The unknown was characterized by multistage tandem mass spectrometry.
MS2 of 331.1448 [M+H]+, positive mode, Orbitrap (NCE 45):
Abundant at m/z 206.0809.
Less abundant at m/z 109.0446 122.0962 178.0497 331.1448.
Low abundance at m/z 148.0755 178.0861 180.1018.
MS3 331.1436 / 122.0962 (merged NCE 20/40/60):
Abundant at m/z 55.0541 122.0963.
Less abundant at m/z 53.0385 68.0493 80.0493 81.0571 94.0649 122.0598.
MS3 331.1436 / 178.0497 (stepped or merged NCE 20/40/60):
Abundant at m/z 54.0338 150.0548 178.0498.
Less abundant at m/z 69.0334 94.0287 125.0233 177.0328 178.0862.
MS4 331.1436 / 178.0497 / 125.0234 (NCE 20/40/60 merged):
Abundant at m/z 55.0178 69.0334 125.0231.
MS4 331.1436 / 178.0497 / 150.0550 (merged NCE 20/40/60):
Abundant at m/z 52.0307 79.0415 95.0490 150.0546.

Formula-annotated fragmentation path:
C18H20FN2O3+, minus C10H8FNO3 gives C8H12N+
C18H20FN2O3+, minus C9H12FN gives C9H8NO3+, minus C3H3N gives C6H5O3+
C18H20FN2O3+, minus C9H12FN gives C9H8NO3+, minus CO gives C8H8NO2+
1. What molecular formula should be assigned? C18H19FN2O3
2. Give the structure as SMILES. COc1cc(=O)n2c(c1C(=O)NCc1ccc(F)cc1)CCCC2
